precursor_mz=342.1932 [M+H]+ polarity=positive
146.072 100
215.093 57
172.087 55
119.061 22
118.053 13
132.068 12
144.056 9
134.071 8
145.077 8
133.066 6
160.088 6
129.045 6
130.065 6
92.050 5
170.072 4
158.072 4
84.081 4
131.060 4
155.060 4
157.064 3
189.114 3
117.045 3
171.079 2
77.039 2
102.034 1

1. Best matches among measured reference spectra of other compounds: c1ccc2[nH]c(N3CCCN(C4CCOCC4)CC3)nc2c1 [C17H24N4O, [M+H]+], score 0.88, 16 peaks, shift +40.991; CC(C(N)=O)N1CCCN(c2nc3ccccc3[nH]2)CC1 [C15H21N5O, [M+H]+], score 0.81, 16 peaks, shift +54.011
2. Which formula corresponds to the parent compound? C18H23N5O2
3. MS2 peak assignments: 215.093 C11H11N4O+; 172.087 C10H10N3+; 146.072 C8H8N3+
4. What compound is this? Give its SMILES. CN1CCCCC(C(=O)NC2CN(c3nc4ccccc4[nH]3)C2)C1=O
5. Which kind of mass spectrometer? Bruker timsTOF Pro 2
6. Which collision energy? 60 eV
7. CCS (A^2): 186.6
